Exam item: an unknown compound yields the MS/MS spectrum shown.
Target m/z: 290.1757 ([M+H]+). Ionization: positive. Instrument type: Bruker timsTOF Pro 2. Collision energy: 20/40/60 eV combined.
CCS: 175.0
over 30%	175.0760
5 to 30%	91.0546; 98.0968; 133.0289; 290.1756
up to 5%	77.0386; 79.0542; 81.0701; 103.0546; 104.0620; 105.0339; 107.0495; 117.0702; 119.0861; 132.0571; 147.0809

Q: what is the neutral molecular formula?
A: C17H23NO3
Q: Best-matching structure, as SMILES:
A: c1(C(=O)NC2CCC(CO)C2)ccc2c(c1)CC(C)(C)O2
